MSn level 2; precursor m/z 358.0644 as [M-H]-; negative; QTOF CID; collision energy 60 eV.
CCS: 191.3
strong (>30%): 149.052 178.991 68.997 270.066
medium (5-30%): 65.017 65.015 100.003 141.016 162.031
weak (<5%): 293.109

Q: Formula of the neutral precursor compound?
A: C15H13F4N3OS
Q: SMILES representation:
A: Cc1ccc(NC(=O)C(C)Sc2nccc(C(F)(F)F)n2)cc1F
Q: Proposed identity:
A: N-(3-fluoro-4-methylphenyl)-2-{[4-(trifluoromethyl)pyrimidin-2-yl]sulfanyl}propanamide
